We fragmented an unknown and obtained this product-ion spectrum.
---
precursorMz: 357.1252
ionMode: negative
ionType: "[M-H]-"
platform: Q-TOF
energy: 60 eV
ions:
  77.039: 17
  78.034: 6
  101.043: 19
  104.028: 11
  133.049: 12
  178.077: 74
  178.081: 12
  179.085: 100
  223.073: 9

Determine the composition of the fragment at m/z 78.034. C5H4N-. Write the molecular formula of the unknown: C22H18N2O3. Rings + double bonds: 15. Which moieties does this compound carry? lactone, amide, benzene ring, pyridine. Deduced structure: c12cc(C(=O)NCc3ccccn3)ccc1C(=O)OC(c1ccccc1)C2. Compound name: 1-oxo-3-phenyl-N-[(pyridin-2-yl)methyl]-3,4-dihydro-1H-2-benzopyran-6-carboxamide.
